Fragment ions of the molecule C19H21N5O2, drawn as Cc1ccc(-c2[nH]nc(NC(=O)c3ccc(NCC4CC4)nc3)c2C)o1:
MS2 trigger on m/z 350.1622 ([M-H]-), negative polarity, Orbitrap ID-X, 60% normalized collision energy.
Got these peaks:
41.998, 7 <CNO-> / 91.030, 19 <C5H3N2-> / 93.045, 3 <C5H5N2-> / 132.056, 6 <C7H6N3-> / 147.092, 4 <C9H11N2-> / 158.035, 25 <C8H4N3O-> / 159.043, 3 <C8H5N3O-> / 160.051, 68 <C8H6N3O-> / 174.067, 12 <C9H8N3O-> / 175.074, 8 <C9H9N3O-> / 202.061, 100 <C10H8N3O2-> / 294.099, 4 <C15H12N5O2->
